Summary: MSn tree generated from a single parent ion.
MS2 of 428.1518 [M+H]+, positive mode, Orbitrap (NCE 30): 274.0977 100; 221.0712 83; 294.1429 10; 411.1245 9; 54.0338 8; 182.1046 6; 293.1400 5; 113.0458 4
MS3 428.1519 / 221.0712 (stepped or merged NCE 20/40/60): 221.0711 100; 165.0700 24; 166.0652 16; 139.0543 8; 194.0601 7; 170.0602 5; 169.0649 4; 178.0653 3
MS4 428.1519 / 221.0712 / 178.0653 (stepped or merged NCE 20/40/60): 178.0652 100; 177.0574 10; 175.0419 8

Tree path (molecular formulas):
C24H19FN5O2+, minus C10H10FN3O gives C14H9N2O+, minus CHNO gives C13H8N+
FORMULA: C24H18FN5O2
SMILES: N#CCCn1cc(C(=O)Nc2ccc(F)c(C(N)=O)c2)c(-c2cccc3ccccc23)n1
